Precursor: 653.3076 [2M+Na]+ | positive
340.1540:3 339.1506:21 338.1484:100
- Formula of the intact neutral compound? C17H21N3O3
- Identify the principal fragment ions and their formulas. 338.1484 C17H21N3NaO3+
- Instrument: Bruker timsTOF Pro 2
- Collision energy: 20 eV
- Collision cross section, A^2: 247.1
